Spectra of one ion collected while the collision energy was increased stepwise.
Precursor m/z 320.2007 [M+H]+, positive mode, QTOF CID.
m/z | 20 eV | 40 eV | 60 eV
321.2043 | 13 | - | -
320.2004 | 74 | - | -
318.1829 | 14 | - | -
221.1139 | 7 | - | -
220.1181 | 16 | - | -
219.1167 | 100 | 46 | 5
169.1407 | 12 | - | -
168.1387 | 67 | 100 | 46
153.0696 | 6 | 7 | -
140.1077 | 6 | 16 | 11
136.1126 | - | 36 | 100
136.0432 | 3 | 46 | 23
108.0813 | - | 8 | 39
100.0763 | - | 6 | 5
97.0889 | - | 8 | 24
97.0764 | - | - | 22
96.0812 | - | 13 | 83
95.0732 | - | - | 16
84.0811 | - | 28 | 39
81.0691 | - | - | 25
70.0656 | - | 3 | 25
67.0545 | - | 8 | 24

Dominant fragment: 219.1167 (C9H19N2O2S+) at low energy, 136.1126 (C9H14N+) at high energy.
Write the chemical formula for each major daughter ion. 219.1167 C9H19N2O2S+, 168.1387 C10H18NO+, 140.1077 C8H14NO+, 136.1126 C9H14N+, 136.0432 C4H10NO2S+, 108.0813 C7H10N+, 97.0889 C6H11N+, 97.0764 C5H9N2+
Formula: C14H29N3O3S
Write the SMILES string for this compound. CCS(=O)(=O)NCCNC1CCCC1N1CCC(OC)C1
